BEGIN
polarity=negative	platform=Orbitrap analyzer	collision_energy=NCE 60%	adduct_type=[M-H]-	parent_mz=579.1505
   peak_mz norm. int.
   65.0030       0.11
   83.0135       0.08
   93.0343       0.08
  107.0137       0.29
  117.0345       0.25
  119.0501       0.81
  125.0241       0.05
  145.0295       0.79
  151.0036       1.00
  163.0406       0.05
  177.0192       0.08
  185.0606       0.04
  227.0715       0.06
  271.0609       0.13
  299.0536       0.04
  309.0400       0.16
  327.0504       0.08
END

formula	C30H28O12
smiles	O=C(C=Cc1ccc(O)cc1)OC1C(O)C(CO)OC(Oc2cc(O)c3c(c2)OC(c2ccc(O)cc2)CC3=O)C1O
name	7-[3-O-(4-Hydroxycinnamoyl)-beta-D-glucopyranosyloxy]-4',5-dihydroxyflavanone
